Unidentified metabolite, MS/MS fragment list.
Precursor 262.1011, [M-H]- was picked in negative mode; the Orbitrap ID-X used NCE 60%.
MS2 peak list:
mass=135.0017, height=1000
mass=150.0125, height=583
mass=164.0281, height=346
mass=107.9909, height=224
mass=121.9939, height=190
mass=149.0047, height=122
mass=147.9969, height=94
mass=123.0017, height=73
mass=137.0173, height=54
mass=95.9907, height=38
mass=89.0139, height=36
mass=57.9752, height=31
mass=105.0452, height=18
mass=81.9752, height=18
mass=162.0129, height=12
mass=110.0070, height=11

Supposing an [M-H]- ion, M works out to 262.1011 + 1.0073 = 263.1084 Da.
Neutral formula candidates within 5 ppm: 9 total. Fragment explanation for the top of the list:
C10H15F2N3O3 +0.9 ppm, 41%
C12H19ClFNO2 -1.7 ppm, 47%
C13H17N3OS -3.3 ppm, 100%
C7H16F3N3O4 -3.5 ppm, 71%
C5H16ClF2N7O +4.1 ppm, 12%
Looks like C13H17N3OS is the answer: fragments fit, -3.3 ppm, RDBE 7.
Main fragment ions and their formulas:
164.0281 C7H6N3S-, loss of C6H10O
150.0125 C6H4N3S-, loss of C7H12O
149.0047 C6H3N3S-, loss of C7H13O
147.9969 C6H2N3S-, loss of C7H14O
135.0017 C6H3N2S-, loss of C7H13NO
With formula C13H17N3OS, the structure that explains the spectrum is OC1(CNc2ncnc3sccc23)CCCCC1.
